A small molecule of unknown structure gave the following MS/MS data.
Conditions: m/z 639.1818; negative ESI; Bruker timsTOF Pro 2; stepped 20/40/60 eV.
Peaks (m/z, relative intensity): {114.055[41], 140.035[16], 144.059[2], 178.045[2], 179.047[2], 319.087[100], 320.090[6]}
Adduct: [2M-H]-
Formula: C14H16N4O3S
Smiles: O=C(Nc1ccnn1Cc1cccs1)NC1CC(C(=O)O)C1
